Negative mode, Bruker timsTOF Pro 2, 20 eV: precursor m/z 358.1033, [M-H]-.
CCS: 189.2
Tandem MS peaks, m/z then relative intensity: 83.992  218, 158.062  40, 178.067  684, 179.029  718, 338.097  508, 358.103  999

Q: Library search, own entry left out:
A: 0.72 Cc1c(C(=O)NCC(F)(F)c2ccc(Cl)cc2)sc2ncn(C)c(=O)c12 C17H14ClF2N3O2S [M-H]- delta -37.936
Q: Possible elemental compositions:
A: C18H18FN3O2S (+0.6 ppm), C18H15F6N (-0.8 ppm), C9H18F5N3O6 (-2.8 ppm), C10H19F2N5O5S (+8.6 ppm), C13H16F3N7S (-9.5 ppm); 90 CHNOPSFCl formulas within 10 ppm
Q: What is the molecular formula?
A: C18H18FN3O2S
Q: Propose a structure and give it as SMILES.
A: O=C(NC(c1nccs1)C1CC1)c1cc(N2CCCC2=O)ccc1F
